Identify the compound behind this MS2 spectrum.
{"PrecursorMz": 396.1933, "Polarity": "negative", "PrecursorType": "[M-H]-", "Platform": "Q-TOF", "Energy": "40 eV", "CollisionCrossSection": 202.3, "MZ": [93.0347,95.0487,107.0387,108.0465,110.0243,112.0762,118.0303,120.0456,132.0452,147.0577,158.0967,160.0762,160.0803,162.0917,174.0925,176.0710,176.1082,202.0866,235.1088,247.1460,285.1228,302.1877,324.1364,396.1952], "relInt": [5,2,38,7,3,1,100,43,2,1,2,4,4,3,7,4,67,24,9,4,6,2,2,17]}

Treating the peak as [M-H]- leaves a neutral of 396.1933 + 1.0073 = 397.2006 Da.
70 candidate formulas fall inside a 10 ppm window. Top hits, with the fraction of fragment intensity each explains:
C15H27N9O2S -0.7 ppm, 98%
C22H27N3O4 +1.1 ppm, 99%
C19H28FN3O5 -1.8 ppm, 98%
C17H28ClN7O2 +3.2 ppm, 99%
C16H28N7O3P +3.7 ppm, 99%
Coverage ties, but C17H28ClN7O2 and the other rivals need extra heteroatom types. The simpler C22H27N3O4 is right (+1.1 ppm; RDBE 11).
Sub-formulas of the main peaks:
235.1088 C12H15N2O3-, loss of C10H11NO
202.0866 C12H12NO2-, loss of C10H14N2O2
176.1082 C11H14NO-, loss of C11H12N2O3
174.0925 C11H12NO-, loss of C11H14N2O3
120.0456 C7H6NO-, loss of C15H20N2O3
118.0303 C7H4NO-, loss of C15H22N2O3
108.0465 C6H6NO-, loss of C16H20N2O3
107.0387 C6H5NO-, loss of C16H21N2O3
93.0347 C6H5O-, loss of C16H21N3O3
Spectrum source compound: CCC1CN(CC(=O)NC2CCN(C(=O)c3ccco3)CC2)c2ccccc2O1, C22H27N3O4.
